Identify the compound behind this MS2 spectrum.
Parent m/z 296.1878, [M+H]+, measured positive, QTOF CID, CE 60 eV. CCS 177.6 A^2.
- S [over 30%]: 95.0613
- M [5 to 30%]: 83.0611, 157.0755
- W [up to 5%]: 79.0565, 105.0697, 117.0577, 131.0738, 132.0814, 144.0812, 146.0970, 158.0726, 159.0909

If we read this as [M+H]+, the neutral should be 296.1878 - 1.0073 = 295.1805 Da.
There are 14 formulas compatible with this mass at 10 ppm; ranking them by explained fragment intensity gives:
C17H21N5 +2.8 ppm, 99%
C14H22FN5O -1.1 ppm, 95%
C14H25N5S -8.6 ppm, 94%
Most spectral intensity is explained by C17H21N5; it sits at +2.8 ppm with RDBE 10.
Here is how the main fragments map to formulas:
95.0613 C5H7N2+, loss of C12H15N3
83.0611 C4H7N2+, loss of C13H15N3
Annotated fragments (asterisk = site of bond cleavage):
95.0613 *Cc1nccn1C
83.0611 *c1nccn1C
Correct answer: Cc1ccc(C)c(-n2ncc(NCc3nccn3C)c2C)c1 with formula C17H21N5
